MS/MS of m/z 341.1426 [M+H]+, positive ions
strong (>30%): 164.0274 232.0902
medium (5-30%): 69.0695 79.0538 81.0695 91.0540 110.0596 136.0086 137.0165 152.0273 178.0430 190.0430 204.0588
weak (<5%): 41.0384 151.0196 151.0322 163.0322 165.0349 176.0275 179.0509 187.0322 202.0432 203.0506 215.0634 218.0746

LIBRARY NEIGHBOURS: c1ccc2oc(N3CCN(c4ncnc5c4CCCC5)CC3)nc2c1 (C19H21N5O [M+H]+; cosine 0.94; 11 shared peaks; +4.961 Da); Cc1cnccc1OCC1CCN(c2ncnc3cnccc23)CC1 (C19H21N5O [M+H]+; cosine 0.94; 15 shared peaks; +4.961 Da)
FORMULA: C18H20N4OS
FRAGMENTS: 232.0902 C12H14N3S+, 204.0588 C10H10N3S+, 190.0430 C9H8N3S+, 178.0430 C8H8N3S+, 164.0274 C7H6N3S+, 152.0273 C6H6N3S+, 110.0596 C6H8NO+, 81.0695 C6H9+
RDBE: 11
SMILES: Cc1cnccc1OCC1CCN(c2nc3cnccc3s2)CC1
INSTRUMENT: Orbitrap ID-X
COLLISION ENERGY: 60% (normalized)
